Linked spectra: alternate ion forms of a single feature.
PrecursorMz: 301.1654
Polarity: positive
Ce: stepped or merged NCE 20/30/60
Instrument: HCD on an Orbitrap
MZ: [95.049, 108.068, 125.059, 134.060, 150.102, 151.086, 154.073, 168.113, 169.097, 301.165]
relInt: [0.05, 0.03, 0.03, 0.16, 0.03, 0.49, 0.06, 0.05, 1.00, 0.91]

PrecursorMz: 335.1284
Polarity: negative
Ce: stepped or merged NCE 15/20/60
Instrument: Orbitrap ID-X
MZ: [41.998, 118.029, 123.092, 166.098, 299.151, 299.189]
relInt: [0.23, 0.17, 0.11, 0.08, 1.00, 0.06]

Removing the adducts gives 300.1581 from 301.1654 as [M+H]+; 300.1590 from 335.1284 as [M+Cl]-.
formula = C16H20N4O2
fragments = from the [M+H]+ precursor, 168.113 C8H14N3O+; 151.086 C8H11N2O+; 134.060 C8H8NO+; 108.068 C6H8N2+; 95.049 C6H7O+
smiles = COc1ccc(C=NNC(=O)c2cc(C(C)(C)C)[nH]n2)cc1
